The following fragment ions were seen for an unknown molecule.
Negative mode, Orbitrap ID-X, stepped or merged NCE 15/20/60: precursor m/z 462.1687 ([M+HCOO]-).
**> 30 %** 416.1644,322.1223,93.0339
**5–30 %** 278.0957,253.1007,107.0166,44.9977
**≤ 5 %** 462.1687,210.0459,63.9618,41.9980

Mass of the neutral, [M+HCOO]- basis: 462.1687 - 44.9982 = 417.1705 Da
At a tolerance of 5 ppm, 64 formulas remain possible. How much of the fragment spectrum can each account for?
C14H24FN9O3S -0.5 ppm, 100%
C16H27F4N3O3S -1.0 ppm, 100%
C21H27N3O4S -4.1 ppm, 100%
Fragment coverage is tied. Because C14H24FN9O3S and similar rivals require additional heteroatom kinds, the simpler C21H27N3O4S is chosen (-4.1 ppm; RDBE 10).
The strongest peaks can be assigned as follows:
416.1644 C21H26N3O4S-, loss of formic acid from the adduct (CH2O2)
322.1223 C15H20N3O3S-, loss of C7H8O3
253.1007 C12H17N2O2S-, loss of C10H11NO4
107.0166 C3H7O2S-, loss of C19H21N3O4
93.0339 C6H5O-, loss of C16H23N3O5S
Which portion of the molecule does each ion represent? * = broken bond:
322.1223 *CCNC(=O)Nc1ccc2c(c1)CN(S(=O)(=O)CCC)CC2
253.1007 *Nc1ccc2c(c1)CN(S(=O)(=O)CCC)CC2
107.0166 *S(=O)(=O)CCC
93.0339 *Oc1ccccc1
This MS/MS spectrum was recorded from CCCS(=O)(=O)N1CCc2ccc(NC(=O)NCCOc3ccccc3)cc2C1, which has the formula C21H27N3O4S.
